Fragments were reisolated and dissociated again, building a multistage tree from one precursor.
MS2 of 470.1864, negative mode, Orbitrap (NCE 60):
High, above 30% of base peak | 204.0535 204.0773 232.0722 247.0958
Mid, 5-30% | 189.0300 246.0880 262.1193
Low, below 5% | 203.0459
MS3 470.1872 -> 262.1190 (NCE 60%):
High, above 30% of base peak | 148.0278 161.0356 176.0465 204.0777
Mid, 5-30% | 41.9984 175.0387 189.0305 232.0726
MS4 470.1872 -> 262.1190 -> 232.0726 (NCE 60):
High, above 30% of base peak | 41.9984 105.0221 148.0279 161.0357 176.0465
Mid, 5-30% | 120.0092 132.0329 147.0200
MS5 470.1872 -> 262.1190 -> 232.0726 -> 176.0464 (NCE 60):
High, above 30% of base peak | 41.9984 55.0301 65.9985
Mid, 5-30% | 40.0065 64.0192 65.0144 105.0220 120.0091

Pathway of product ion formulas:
C23H28N5O4S- -(C10H12N2OS)-> C13H16N3O3- -(C2H6)-> C11H10N3O3- -(C3H4O)-> C8H6N3O2-
ADDUCT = [M-H]-
FORMULA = C23H29N5O4S
SMILES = CCN(Cc1nc2cc(OC)c(OC)cc2c(=O)[nH]1)C(=O)NCCN1CCc2sccc2C1
